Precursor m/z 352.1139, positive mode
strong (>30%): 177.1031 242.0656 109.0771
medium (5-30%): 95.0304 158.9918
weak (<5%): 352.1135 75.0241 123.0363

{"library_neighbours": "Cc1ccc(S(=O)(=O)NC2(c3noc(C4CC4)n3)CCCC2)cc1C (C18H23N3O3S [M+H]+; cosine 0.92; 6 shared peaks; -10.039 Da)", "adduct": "[M+H]+", "formula": "C16H18FN3O3S", "precursor_ion": "C16H19FN3O3S+", "rdbe": "9", "smiles": "C1(c2nc(C3(NS(=O)(=O)c4ccc(F)cc4)CCCC3)no2)CC1", "instrument": "Bruker timsTOF Pro 2", "collision_energy": "stepped 20/40/60 eV"}
